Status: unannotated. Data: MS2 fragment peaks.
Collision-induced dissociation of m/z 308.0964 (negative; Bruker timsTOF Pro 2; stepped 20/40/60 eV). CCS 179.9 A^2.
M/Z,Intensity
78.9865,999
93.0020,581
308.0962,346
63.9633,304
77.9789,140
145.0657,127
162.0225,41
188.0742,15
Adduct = [M-H]-
Formula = C15H19NO4S
Smiles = c1(C(=O)NC(C)CS(C)(=O)=O)cc2cc(C)c(C)cc2o1
